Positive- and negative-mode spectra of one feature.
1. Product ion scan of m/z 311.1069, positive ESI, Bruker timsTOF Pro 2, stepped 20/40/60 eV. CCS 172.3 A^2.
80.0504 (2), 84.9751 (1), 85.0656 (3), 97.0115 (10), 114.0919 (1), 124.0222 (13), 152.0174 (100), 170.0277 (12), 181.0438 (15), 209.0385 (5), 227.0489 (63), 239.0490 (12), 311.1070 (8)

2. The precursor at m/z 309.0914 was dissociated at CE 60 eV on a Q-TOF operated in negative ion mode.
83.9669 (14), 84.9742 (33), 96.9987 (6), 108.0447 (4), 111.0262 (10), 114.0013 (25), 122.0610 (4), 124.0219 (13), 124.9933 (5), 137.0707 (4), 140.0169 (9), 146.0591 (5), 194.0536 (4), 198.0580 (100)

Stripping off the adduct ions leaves 310.0996 from 311.1069 as [M+H]+, 310.0987 from 309.0914 as [M-H]-.
formula	C14H18N2O4S
fragments	from the [M-H]- precursor, 194.0536 C9H10N2OS-; 140.0169 C6H6NOS-; 124.0219 C6H6NS-; 114.0013 C4H4NOS-; 96.9987 C4H3NS-
name	2-[1-(2-cyclopropyl-1,3-thiazol-4-yl)-N-(oxan-4-yl)formamido]acetic acid
smiles	O=C(O)CN(C(=O)c1csc(C2CC2)n1)C1CCOCC1
